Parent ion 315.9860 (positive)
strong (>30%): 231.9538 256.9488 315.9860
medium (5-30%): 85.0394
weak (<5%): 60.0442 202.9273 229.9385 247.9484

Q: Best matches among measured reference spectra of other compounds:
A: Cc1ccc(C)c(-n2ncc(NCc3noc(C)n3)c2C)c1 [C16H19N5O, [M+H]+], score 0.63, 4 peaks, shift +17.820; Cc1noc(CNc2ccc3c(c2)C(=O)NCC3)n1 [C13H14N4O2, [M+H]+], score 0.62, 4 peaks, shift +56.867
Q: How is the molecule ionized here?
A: [M+H]+
Q: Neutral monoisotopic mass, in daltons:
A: 314.9789
Q: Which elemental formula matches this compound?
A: C9H10BrN5OS
Q: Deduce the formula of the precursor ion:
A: C9H11BrN5OS+
Q: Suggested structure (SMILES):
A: CSc1ncc(Br)c(NCc2nnc(C)o2)n1
Q: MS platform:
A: Orbitrap ID-X
Q: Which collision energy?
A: NCE 20
